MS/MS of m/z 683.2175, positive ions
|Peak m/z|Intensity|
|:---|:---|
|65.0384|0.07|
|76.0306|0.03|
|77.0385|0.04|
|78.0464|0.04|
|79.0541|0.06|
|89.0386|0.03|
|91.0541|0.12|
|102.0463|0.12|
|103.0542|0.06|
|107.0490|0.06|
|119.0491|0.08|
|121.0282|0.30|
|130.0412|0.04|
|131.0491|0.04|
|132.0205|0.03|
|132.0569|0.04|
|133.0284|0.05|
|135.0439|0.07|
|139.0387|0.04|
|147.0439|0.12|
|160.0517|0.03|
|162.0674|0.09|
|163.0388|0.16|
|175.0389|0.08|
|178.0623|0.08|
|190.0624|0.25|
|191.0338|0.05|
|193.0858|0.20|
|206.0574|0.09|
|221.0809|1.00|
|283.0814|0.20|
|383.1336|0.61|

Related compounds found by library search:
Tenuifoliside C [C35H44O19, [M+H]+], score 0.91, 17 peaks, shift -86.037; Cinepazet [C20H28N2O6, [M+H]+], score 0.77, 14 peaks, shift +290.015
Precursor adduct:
[M+H]+
Elemental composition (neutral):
C31H38O17
Peak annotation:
383.1336 C18H23O9+; 221.0809 C12H13O4+; 193.0858 C11H13O3+; 190.0624 C11H10O3+; 121.0282 C7H5O2+
Predicted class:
Cinnamic acids and derivatives / Hydroxycinnamic acids and derivatives
Compound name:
Tenuifoliside A
Propose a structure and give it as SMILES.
COc1cc(C=CC(=O)OC2C(O)C(CO)OC2(CO)OC2OC(COC(=O)c3ccc(O)cc3)C(O)C(O)C2O)cc(OC)c1OC
Genus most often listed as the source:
Polygala
Instrument:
Orbitrap ID-X, MSn scans merged into one pseudo-MS2
Which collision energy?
stepped or merged NCE 15/20/40/60
